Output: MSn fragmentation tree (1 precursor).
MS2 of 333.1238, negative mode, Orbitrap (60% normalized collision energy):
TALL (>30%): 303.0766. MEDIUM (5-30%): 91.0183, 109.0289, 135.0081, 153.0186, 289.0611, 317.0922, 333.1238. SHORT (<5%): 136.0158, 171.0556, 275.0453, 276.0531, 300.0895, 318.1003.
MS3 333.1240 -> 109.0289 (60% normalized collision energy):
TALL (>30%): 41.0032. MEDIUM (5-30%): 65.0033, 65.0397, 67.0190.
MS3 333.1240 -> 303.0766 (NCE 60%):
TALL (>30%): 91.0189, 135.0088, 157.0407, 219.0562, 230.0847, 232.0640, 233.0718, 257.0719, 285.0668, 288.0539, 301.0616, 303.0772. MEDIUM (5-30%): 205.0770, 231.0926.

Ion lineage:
C20H17N2O3- -(C2H6)-> C18H11N2O3-
Question: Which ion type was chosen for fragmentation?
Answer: [M-H]-
Question: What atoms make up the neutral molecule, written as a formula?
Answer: C20H18N2O3
Question: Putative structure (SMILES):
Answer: CC(C)c1oc2cc(O)ccc2c(=O)c1-c1nc2ccccc2n1C
